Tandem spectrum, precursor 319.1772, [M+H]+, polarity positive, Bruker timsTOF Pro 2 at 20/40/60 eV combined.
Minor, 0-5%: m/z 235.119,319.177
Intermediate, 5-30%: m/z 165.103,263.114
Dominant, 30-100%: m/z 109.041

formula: C16H22N4O3
neutral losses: C4H8 (butene) to 263.114
smiles: Cc1cc(C(=O)N(C2CC2)C2CC(=O)NC2=O)nn1C(C)(C)C
